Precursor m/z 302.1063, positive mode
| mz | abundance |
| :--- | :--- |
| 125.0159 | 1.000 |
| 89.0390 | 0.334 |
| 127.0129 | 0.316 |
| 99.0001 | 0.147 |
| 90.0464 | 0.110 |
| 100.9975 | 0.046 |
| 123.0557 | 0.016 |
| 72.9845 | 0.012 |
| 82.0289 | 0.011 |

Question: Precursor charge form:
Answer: [M+H]+
Question: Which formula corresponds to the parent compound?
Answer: C16H16ClN3O
Question: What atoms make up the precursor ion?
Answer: C16H17ClN3O+
Question: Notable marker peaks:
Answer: 125.0159 = chlorobenzyl
Question: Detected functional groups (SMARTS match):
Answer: nitrile, benzene ring, pyridine, aryl chloride
Question: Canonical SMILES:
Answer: N#CCCCOc1cccnc1NCc1ccc(Cl)cc1
Question: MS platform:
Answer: Bruker timsTOF Pro 2
Question: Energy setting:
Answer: 60 eV
Question: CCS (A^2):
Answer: 169.2
